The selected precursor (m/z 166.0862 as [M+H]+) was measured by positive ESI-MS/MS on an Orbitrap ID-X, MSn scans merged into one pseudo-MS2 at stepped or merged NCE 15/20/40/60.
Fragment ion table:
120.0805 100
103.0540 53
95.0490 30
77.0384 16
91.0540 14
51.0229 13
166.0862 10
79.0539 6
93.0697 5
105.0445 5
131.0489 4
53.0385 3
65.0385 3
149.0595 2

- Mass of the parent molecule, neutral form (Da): 165.0790
- Candidate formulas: C9H11NO2 (-0.3 ppm), C4H12ClN5 (+4.8 ppm)
- Elemental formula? C9H11NO2
- Which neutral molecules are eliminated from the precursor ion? CH2O2 (formic acid (or H2O + CO)) to 120.0805; C2H5NO2 (glycine) to 91.0540
- double_bond_equivalents: 5
- Compound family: Amino acids, peptides, and analogues
- Structure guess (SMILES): NC(Cc1ccccc1)C(=O)O
- Name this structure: L-phenylalanine
- Known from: Caenorhabditis elegans, Escherichia coli and others
